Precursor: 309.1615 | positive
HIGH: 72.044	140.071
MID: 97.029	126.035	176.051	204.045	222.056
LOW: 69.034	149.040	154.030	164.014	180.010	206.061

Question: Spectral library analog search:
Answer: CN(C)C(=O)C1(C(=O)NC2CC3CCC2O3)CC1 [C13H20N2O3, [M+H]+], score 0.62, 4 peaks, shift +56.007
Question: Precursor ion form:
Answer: [M+H]+
Question: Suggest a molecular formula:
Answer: C16H21FN2O3
Question: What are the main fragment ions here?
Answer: 222.056 C11H9FNO3+, 204.045 C11H7FNO2+, 176.051 C10H7FNO+, 154.030 C7H5FNO2+, 140.071 C7H10NO2+, 126.035 C6H5FNO+, 97.029 C5H5O2+, 72.044 C3H6NO+
Question: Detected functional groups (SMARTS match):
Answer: amide, benzene ring, aryl fluoride
Question: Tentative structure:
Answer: c1(F)cc(OC(C)C)ccc1NC(=O)C1(C(=O)N(C)C)CC1
Question: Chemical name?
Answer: N'1-[2-fluoro-4-(propan-2-yloxy)phenyl]-N1,N1-dimethylcyclopropane-1,1-dicarboxamide
Question: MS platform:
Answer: Bruker timsTOF Pro 2
Question: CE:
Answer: 40 eV
Question: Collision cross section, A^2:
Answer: 177.6
